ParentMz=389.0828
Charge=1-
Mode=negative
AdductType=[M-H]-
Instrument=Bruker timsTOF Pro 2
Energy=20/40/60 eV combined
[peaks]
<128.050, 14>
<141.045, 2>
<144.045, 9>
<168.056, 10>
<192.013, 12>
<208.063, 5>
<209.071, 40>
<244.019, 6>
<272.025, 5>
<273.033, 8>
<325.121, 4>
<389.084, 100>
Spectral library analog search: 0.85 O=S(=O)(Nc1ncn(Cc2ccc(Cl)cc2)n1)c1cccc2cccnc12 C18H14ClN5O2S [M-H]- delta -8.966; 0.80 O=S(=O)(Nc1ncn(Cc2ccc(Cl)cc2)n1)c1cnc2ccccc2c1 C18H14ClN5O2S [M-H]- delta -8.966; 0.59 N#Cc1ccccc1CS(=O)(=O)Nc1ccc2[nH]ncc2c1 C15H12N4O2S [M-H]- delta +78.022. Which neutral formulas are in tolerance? C19H14N6O2S (+0.5 ppm), C13H20Cl2N8S (-2.0 ppm), C12H16F5N4O3P (+5.3 ppm), C11H15FN8O5S (+7.8 ppm); 189 CHNOPSFCl formulas within 10 ppm. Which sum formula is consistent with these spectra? C19H14N6O2S. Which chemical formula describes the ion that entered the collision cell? C19H13N6O2S-. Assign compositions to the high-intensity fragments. 273.033 C11H7N5O2S-; 272.025 C11H6N5O2S-; 192.013 C9H6NO2S-. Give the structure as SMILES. N#Cc1ccc(Cn2cnc(NS(=O)(=O)c3cccc4cccnc34)n2)cc1.
